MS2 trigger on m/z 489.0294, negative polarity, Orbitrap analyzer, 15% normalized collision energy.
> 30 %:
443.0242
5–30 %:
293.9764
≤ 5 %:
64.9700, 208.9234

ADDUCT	[M+HCOO]-
NEUTRAL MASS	444.0313
FORMULA	C18H18Cl2N2O5S
FRAGMENTS	443.0242 C18H17Cl2N2O5S-, 293.9764 C10H10Cl2NO3S-
RDBE	10
SMILES	COc1ccc(NC(=O)c2cc(S(=O)(=O)N3CCOCC3)c(Cl)cc2Cl)cc1
